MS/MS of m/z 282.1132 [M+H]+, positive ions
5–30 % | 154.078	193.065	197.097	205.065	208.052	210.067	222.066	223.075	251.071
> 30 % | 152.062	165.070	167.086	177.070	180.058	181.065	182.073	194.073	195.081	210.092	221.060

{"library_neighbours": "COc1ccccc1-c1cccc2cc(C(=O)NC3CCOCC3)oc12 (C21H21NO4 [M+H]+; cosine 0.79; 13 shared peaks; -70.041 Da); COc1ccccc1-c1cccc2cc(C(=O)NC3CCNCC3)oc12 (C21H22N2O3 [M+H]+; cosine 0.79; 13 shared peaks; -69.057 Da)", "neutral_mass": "281.1052", "formula": "C17H15NO3", "fragments": "195.081 C14H11O+, 180.058 C13H8O+, 177.070 C14H9+, 167.086 C13H11+, 165.070 C13H9+", "groups": "amide, methoxy, benzene ring, furan", "smiles": "CNC(=O)c1cc2cccc(-c3ccccc3OC)c2o1", "instrument": "Bruker timsTOF Pro 2", "collision_energy": "40 eV", "ccs": "165.2"}
